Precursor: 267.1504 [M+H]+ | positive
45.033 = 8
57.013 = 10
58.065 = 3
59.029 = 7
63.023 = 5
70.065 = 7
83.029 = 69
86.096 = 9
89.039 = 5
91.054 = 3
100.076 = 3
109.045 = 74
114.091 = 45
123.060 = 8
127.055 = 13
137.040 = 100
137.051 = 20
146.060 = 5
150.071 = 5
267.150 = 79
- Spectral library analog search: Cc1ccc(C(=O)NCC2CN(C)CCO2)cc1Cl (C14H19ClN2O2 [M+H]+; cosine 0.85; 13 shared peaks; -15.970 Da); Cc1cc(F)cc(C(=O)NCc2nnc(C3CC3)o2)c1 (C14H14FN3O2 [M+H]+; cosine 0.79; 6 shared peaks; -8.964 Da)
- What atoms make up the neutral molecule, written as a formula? C14H19FN2O2
- What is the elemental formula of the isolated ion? C14H20FN2O2+
- Which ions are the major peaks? 137.040 C8H6FO+; 114.091 C6H12NO+; 109.045 C7H6F+; 86.096 C5H12N+; 45.033 C2H5O+
- Which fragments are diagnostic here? 109.045 = fluorobenzyl, 100.076 = methylene-morpholinium
- What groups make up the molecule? amide; tertiary amine; benzene ring; morpholine; aryl fluoride
- Identify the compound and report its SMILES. Cc1cc(C(=O)NCC2CN(C)CCO2)ccc1F
- Which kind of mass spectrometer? Orbitrap ID-X, MSn scans merged into one pseudo-MS2
- Which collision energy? stepped or merged NCE 20/30/40/60
